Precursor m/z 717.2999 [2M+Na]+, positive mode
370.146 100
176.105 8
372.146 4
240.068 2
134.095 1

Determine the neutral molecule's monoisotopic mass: 347.1555
Neutral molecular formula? C19H25NO3S
Which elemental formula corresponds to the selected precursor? C38H50N2NaO6S2+
Structure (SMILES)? O=C(CS(=O)(=O)C1CCCc2ccccc21)NC(C1CC1)C1CC1
Instrument: Bruker timsTOF Pro 2
Energy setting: 20 eV
CCS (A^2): 268.7
